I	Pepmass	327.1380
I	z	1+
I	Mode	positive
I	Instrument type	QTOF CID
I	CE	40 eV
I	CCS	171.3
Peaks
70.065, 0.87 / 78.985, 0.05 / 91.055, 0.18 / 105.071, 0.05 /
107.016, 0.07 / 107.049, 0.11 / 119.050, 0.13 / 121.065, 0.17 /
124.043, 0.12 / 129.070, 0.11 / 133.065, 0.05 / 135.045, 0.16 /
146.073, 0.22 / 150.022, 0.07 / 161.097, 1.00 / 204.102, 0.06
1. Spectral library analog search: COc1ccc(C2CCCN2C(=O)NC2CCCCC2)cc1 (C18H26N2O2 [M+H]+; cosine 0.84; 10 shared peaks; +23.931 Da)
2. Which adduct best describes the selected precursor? [M+H]+
3. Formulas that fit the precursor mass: C15H22N2O4S (+2.1 ppm), C12H24Cl2N4O2 (+9.5 ppm), C12H18N6O5 (-9.6 ppm); 53 CHNOPSFCl formulas within 10 ppm
4. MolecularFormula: C15H22N2O4S
5. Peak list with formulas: 161.097 C11H13O+; 146.073 C10H10O+; 124.043 C3H10NO2S+; 121.065 C8H9O+; 119.050 C8H7O+; 107.049 C7H7O+; 91.055 C7H7+; 70.065 C4H8N+
6. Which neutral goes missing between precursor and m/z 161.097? C4H10N2O3S
7. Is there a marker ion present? 91.055 = benzyl/tropylium, 70.065 = pyrrolinium (proline/pyrrolidine immonium)
8. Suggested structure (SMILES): COc1ccc(C2CCCN2C(=O)NCCS(C)(=O)=O)cc1
